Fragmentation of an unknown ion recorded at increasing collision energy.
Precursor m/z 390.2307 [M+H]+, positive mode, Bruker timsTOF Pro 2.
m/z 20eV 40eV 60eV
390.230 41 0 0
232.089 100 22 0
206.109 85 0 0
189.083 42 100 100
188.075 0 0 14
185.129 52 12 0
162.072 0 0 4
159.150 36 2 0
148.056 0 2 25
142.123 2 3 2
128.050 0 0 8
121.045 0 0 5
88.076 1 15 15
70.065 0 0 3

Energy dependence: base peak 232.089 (C12H11FN3O+) at low CE -> 189.083 (C11H10FN2+) at high CE.
fragments: 232.089 C12H11FN3O+, 206.109 C11H13FN3+, 189.083 C11H10FN2+, 188.075 C11H9FN2+, 185.129 C9H17N2O2+, 159.150 C8H19N2O+, 88.076 C4H10NO+
formula: C20H28FN5O2
smiles: N(CC(C)(C)N1CCOCC1)C(=O)NC(c1ccccc1F)c1nccn1C
